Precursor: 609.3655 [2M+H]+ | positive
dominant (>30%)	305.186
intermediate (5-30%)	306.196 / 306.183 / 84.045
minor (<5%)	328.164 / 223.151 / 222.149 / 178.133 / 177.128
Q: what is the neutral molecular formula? C17H24N2O3. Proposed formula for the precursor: C34H49N4O6+. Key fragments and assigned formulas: 305.186 C17H25N2O3+, 177.128 C12H17O+, 84.045 C4H6NO+. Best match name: 2-[5-methyl-2-(propan-2-yl)phenoxy]-N-(5-oxopyrrolidin-3-yl)propanamide. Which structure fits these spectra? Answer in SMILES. Cc1ccc(C(C)C)c(OC(C)C(=O)NC2CNC(=O)C2)c1. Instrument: Bruker timsTOF Pro 2. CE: 20 eV. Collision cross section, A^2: 255.0.
